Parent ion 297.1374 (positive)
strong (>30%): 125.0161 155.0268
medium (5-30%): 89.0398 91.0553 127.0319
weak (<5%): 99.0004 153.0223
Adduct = [M+H]+
Candidate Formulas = C12H22ClFN2O3 (-0.6 ppm), C10H18F2N4O4 (+1.7 ppm), C15H21ClN2O2 (+3.3 ppm), C10H21FN4O3S (-5.8 ppm); 28 CHNOPSFCl formulas within 10 ppm
Formula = C15H21ClN2O2
Fragments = 155.0268 C8H8ClO+; 127.0319 C7H8Cl+; 125.0161 C7H6Cl+; 99.0004 C5H4Cl+; 91.0553 C7H7+; 89.0398 C7H5+
Groups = amide; methoxy; secondary amine; benzene ring; piperidine; aryl chloride
Smiles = COc1cccc(Cl)c1CNC1CCN(C(C)=O)CC1
Instrument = Bruker timsTOF Pro 2
Collision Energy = 40 eV
Ccs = 165.6
